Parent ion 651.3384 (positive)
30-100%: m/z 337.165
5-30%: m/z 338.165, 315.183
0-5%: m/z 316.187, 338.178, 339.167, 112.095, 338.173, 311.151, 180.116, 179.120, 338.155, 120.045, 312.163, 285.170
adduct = [2M+Na]+
formula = C17H22N4O2
rdbe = 9
smiles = C(c1nnc(CC)o1)C1CCC(NC(=O)c2cnccc2C)C1
instrument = Bruker timsTOF Pro 2
collision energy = 60 eV
ccs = 244.8
